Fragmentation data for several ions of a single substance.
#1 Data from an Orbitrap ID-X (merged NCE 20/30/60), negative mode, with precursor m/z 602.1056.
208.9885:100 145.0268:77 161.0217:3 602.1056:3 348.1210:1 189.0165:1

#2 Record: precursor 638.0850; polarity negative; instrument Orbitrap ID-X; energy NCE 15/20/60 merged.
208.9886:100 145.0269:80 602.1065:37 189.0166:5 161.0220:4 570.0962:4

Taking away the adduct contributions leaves 603.1129 from 602.1056 as [M-H]-; 603.1156 from 638.0850 as [M+Cl]-.
{"formula": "C27H23F6NO6S", "fragments": "from the [M+Cl]- precursor, 602.1065 C27H22F6NO6S-, 208.9886 C7H4F3O2S-, 161.0220 C7H4F3O-, 145.0269 C7H4F3-", "smiles": "c1cc(C(F)(F)F)cc(S(=O)(=O)N2CC(CC(C)(C)C(=O)O)Oc3ccc(-c4cc(F)cc(OC(F)F)c4)cc32)c1", "name": "Cintirorgon"}
